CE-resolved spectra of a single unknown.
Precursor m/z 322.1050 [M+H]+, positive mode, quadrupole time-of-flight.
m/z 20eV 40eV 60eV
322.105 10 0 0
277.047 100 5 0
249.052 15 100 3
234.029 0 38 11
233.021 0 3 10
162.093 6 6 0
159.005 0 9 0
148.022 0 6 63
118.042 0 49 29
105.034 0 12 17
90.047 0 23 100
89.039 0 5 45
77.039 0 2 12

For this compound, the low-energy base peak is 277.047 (C13H13N2OS2+) and the high-energy base peak is 90.047 (C7H6+).
{"fragments": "277.047 C13H13N2OS2+, 249.052 C12H13N2S2+, 234.029 C11H10N2S2+, 233.021 C11H9N2S2+, 105.034 C7H5O+, 90.047 C7H6+, 89.039 C7H5+, 77.039 C6H5+", "formula": "C15H19N3OS2", "smiles": "CSc1sc(NC(=O)c2ccc(CN(C)C)cc2)nc1C"}
